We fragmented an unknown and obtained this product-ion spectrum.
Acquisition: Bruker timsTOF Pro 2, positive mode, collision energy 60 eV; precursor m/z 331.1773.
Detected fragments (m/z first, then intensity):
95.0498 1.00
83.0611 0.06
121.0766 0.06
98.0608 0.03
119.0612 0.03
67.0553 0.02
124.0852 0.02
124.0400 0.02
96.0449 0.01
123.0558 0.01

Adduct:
[M+H]+
Neutral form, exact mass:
330.1692
Report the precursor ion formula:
C17H23N4O3+
What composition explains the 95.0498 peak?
C6H7O+
Going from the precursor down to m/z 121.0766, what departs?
C10H14N2O3
State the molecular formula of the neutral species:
C17H22N4O3
Give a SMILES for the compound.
Cc1ccc(CN(C)C(=O)C2CC(=O)N(C)C2c2nccn2C)o1
